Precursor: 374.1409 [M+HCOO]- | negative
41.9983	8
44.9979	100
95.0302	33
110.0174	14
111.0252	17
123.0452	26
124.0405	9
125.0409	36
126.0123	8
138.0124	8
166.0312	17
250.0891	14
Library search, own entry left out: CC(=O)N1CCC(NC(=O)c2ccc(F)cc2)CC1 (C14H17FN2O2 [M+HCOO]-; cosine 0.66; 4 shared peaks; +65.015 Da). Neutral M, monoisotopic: 329.1427. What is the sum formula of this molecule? C19H20FNO3. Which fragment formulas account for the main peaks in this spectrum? 250.0891 C13H13FNO3-, 166.0312 C8H5FNO2-, 138.0124 C7H3FO2-, 125.0409 C7H6FO-, 124.0405 C6H6NO2-, 111.0252 C6H4FO-, 110.0174 C6H3FO-, 95.0302 C6H4F-. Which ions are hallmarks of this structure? 41.9983 = cyanate. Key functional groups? amide, alcohol, methoxy, benzene ring, aryl fluoride. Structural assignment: COc1ccc(C(=O)NCC(O)(c2ccccc2)C2CC2)cc1F. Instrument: Orbitrap ID-X. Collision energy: NCE 60%.
